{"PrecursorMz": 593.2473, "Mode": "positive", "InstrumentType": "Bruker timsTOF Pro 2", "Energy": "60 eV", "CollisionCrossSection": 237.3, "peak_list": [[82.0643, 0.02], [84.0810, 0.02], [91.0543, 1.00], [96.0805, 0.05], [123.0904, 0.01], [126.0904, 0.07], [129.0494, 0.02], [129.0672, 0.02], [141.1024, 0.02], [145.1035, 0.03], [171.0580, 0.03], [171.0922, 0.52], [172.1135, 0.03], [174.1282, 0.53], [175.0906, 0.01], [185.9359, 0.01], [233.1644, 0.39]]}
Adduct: [2M+H]+
Precursor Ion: C28H41N4O6S2+
Formula: C14H20N2O3S
Smiles: C1CCN(S(=O)(=O)Cc2ccccc2)CC1NC(C)=O
